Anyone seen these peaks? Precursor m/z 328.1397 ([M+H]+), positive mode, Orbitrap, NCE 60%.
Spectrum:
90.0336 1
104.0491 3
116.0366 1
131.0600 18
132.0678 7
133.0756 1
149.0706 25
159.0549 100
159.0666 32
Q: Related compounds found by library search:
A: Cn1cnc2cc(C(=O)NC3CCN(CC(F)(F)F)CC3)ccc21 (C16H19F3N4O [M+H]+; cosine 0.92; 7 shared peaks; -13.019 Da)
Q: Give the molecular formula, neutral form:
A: C16H17N5O3
Q: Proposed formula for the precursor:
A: C16H18N5O3+
Q: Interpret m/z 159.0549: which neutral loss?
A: C7H11N3O2
Q: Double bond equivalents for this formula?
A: 11
Q: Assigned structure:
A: CN1C(=O)NC2(CCN(C(=O)c3ccc4c(c3)ncn4C)C2)C1=O
